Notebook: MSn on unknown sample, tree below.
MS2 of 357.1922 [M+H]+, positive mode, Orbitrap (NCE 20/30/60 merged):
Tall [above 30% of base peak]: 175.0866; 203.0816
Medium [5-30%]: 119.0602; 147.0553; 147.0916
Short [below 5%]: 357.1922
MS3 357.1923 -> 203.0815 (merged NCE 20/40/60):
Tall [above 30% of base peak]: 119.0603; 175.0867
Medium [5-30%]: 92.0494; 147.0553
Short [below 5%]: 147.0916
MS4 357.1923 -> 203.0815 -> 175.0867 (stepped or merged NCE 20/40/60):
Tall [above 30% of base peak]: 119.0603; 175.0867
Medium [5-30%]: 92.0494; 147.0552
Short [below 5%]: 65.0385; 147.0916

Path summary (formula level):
C19H25N4O3+ -(C8H14N2O)-> C11H11N2O2+ -(CO)-> C10H11N2O+
Molecular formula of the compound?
C19H24N4O3
Output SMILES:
CCn1c(=O)n(CC(=O)N2CCCC3C(=O)N(C)CC32)c2ccccc21
